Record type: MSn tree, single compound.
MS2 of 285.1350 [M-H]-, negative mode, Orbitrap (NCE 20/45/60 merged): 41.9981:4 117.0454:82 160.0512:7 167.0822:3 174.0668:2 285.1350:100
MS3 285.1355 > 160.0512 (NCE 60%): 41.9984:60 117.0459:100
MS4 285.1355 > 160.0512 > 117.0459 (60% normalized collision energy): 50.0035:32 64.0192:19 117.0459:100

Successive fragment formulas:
C15H17N4O2- -(C7H11NO)-> C8H6N3O- -(CHNO)-> C7H5N2-
Question: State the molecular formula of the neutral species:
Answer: C15H18N4O2
Question: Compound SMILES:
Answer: N(C(=O)c1ccc2[nH]ccc2n1)C1CCCC1C(=O)NC
